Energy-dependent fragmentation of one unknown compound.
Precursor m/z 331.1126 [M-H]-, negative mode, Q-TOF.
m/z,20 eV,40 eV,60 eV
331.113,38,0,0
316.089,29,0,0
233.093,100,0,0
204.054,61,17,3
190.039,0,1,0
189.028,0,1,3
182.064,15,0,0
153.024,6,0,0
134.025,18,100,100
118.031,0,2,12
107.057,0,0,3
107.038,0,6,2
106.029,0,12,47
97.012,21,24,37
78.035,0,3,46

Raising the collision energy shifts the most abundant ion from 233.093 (C12H13N2O3-) to 134.025 (C7H4NO2-).
- What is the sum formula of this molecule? C17H20N2O3S
- Enter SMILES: c1cc(OC)ccc1NC(=O)CN(CC)C(=O)c1ccc(C)s1
